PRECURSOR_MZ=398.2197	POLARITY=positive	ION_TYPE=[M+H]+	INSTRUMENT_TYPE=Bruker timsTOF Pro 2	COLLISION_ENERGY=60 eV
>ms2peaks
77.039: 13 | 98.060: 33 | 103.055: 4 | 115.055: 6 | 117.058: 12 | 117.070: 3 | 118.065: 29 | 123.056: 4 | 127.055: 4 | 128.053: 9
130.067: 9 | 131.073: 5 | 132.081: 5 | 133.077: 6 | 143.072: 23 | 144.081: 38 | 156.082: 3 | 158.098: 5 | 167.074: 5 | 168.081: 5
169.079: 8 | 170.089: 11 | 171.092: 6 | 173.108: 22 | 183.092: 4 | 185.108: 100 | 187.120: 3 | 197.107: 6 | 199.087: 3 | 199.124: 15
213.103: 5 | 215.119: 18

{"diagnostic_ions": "77.039 = phenyl", "formula": "C21H27N5O3", "smiles": "COCCc1nc(CN2CCOCC2c2c(C)nn(-c3ccccc3)c2C)no1"}
